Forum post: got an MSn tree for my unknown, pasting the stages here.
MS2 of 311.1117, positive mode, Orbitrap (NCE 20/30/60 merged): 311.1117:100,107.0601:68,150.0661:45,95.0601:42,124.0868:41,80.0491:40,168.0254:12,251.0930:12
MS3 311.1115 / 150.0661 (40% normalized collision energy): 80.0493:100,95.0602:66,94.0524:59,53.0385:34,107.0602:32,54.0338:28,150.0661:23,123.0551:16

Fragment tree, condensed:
C14H14F3N4O+, minus C7H6F3N gives C7H8N3O+
Adduct: [M+H]+
Formula: C14H13F3N4O
Smiles: O=C(Nc1ccccc1C(F)(F)F)N1CCc2nc[nH]c2C1
Name: N-[2-(TRIFLUOROMETHYL)PHENYL]-1H,4H,5H,6H,7H-IMIDAZO[4,5-C]PYRIDINE-5-CARBOXAMIDE
